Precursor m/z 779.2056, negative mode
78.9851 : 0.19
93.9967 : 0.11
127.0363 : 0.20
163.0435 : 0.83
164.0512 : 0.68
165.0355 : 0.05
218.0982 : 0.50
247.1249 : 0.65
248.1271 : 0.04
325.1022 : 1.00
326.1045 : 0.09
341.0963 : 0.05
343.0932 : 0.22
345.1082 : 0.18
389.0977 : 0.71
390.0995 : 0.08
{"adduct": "[2M-H]-", "formula": "C16H20F2N2O5S", "fragments": "164.0512 C9H7FNO-, 127.0363 C7H5F2-, 93.9967 CH4NO2S-, 78.9851 CH3O2S-", "smiles": "Cc1cc(C(=O)N(CC(=O)O)C2CCN(S(C)(=O)=O)CC2)c(F)cc1F", "instrument": "Bruker timsTOF Pro 2", "collision_energy": "60 eV", "ccs": "266.0"}
